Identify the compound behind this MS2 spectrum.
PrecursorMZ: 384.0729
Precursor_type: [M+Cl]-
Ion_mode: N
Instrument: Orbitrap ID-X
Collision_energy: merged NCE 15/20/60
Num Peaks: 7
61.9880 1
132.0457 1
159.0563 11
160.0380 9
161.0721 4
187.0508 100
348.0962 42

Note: [M+Cl]- assumed; M = 384.0729 - 34.9694 = 349.1035 Da.
Formula: C17H14F3N3O2, -0.9 ppm, RDBE 11 (one of 47 candidates at 5 ppm).
So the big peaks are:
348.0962 C17H13F3N3O2-, loss of hydrogen chloride (ClH)
161.0721 C9H9N2O-, loss of C8H5ClF3NO
160.0380 C7H5F3N-, loss of C10H9ClN2O2
159.0563 C9H7N2O-, loss of C8H7ClF3NO
Best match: Cc1cc(C)n(CC(=O)Nc2ccccc2C(F)(F)F)c(=O)c1C#N [C17H14F3N3O2]
